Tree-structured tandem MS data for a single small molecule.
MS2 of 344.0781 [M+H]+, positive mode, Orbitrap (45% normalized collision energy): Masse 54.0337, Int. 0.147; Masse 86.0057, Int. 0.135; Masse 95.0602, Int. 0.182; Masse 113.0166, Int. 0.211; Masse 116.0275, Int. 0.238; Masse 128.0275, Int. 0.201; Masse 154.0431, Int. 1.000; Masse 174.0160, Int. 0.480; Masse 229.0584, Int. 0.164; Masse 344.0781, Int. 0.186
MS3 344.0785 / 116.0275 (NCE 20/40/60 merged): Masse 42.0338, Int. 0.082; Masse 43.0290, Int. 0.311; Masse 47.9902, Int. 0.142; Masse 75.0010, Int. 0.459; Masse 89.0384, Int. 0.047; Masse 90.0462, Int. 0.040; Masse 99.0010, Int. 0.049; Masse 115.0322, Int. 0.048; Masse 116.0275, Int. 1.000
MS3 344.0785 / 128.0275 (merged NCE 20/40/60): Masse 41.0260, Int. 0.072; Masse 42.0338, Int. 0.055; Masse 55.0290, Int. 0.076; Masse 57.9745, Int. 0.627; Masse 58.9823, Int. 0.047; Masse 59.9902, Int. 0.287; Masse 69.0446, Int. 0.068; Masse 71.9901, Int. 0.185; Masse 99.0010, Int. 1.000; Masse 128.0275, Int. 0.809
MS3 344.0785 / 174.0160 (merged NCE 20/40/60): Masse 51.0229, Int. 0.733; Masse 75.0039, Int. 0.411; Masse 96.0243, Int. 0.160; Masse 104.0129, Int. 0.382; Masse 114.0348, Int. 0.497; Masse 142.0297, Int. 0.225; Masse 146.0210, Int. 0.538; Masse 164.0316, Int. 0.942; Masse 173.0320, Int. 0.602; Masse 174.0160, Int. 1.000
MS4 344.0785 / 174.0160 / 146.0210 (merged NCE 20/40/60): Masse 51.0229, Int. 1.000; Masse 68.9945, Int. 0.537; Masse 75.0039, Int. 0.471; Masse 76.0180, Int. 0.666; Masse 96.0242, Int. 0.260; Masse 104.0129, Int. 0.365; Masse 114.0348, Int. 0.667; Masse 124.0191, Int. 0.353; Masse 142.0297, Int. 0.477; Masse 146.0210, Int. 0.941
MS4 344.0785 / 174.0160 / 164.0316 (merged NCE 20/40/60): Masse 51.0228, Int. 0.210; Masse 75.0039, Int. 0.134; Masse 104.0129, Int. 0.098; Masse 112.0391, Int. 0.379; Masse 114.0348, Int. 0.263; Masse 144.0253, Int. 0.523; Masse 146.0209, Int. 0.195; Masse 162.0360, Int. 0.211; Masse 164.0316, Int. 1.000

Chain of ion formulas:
C13H13F3N5OS+, minus C10H7F3N2O gives C3H6N3S+
C13H13F3N5OS+, minus C9H7F3N2O gives C4H6N3S+
C13H13F3N5OS+, minus C6H10N4S gives C7H3F3NO+, minus CO gives C6H3F3N+
1. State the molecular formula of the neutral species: C13H12F3N5OS
2. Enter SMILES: N1(c2nnc(C)s2)CC(NC(=O)c2ccc(C(F)(F)F)nc2)C1
